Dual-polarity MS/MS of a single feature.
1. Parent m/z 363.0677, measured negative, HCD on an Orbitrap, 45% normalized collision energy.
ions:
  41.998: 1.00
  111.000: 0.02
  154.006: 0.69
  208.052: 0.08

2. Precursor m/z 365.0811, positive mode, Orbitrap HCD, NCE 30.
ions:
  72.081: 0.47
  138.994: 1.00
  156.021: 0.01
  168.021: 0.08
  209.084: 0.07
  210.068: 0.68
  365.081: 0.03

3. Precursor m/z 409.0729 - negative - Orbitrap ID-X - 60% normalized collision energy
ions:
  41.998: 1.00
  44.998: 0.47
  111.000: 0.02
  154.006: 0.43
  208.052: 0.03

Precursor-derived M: 364.0750 from 363.0677 as [M-H]-, 364.0738 from 365.0811 as [M+H]+, 364.0747 from 409.0729 as [M+HCOO]-.
Anyone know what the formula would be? C18H18Cl2N2O2
Peak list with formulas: from the [M+HCOO]- precursor, 41.998 CNO-
Proposed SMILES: O=C(NCCCCNC(=O)c1cccc(Cl)c1)c1cccc(Cl)c1
